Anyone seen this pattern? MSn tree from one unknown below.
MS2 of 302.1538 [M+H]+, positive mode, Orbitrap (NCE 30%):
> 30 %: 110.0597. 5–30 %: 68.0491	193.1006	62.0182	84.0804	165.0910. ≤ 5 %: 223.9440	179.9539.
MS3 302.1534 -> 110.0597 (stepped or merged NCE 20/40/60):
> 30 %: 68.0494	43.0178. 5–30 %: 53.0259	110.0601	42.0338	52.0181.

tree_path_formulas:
C13H24N3O3S+ -(C7H16N2O2S)-> C6H8NO+
formula: C13H23N3O3S
smiles: Cc1noc(C)c1CN1CCCC(N(C)S(C)(=O)=O)C1
